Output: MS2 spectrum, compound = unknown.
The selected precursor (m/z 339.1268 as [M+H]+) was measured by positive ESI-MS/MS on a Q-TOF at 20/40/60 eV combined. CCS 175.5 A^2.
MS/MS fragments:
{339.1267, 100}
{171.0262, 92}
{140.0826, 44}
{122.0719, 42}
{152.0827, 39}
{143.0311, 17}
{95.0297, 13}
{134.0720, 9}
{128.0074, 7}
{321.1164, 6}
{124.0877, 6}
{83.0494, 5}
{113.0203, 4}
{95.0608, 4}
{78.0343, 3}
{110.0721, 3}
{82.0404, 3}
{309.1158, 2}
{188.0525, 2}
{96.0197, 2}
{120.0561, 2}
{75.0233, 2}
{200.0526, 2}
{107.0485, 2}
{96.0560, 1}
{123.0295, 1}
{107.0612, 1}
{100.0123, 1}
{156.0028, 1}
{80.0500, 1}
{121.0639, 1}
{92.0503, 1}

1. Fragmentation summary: 321.1164 C15H15F2N4O2+; 171.0262 C8H5F2O2+; 143.0311 C7H5F2O+; 113.0203 C6H3F2+; 83.0494 C5H7O+
2. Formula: C15H16F2N4O3
3. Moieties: amide; methoxy; benzene ring; aryl fluoride
4. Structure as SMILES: C(NC(=O)c1c(F)ccc(OC)c1F)C1CCOC1c1ncn[nH]1
